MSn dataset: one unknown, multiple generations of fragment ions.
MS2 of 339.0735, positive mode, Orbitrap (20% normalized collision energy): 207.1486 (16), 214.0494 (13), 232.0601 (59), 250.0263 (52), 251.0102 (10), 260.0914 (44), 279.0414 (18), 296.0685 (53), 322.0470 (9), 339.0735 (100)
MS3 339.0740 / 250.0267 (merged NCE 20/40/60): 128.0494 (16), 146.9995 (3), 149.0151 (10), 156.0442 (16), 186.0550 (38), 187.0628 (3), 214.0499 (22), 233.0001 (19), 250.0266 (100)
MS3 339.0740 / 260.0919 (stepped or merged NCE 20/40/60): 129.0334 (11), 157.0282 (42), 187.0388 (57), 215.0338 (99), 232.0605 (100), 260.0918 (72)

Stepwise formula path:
C15H16ClN2O5+, minus C3H7NO2 gives C12H9ClNO3+
C15H16ClN2O5+, minus CH2ClNO gives C14H14NO4+
PRECURSOR_TYPE:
[M+H]+
Empirical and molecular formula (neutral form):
C15H15ClN2O5
What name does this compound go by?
ethyl 4-(6-chloro-1,3-benzodioxol-5-yl)-6-methyl-2-oxo-1,2,3,4-tetrahydro-5-pyrimidinecarboxylate
Molecular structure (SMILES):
CCOC(=O)C1=C(C)NC(=O)NC1c1cc2c(cc1Cl)OCO2
